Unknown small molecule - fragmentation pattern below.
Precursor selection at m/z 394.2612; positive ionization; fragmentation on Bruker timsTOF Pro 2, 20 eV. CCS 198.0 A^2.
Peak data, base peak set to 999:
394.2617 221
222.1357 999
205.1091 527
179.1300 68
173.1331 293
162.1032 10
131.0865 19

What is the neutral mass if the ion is [M+H]+? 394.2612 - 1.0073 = 393.2539 Da.
With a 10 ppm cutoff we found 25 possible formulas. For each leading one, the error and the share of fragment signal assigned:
C20H32FN5O2 -0.2 ppm, 99%
C23H31N5O +2.7 ppm, 99%
C23H39NS2 +3.9 ppm, 95%
C20H35N5OS -5.9 ppm, 99%
Result: C23H31N5O (+2.7 ppm, RDBE 11). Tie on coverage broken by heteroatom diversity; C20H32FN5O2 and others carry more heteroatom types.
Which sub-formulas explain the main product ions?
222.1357 C10H16N5O+, loss of C13H16
205.1091 C10H13N4O+, loss of C13H19N
179.1300 C9H15N4+, loss of C14H17NO
173.1331 C13H17+, loss of C10H15N5O
Portions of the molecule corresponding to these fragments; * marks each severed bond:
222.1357 *NC(=O)NC1CCN(c2cccnn2)CC1
205.1091 *C(=O)NC1CCN(c2cccnn2)CC1
179.1300 *NC1CCN(c2cccnn2)CC1
173.1331 *C1CCCc2ccc(C(C)C)cc21
The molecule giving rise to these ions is CC(C)c1ccc2c(c1)C(NC(=O)NC1CCN(c3cccnn3)CC1)CCC2 (C23H31N5O).
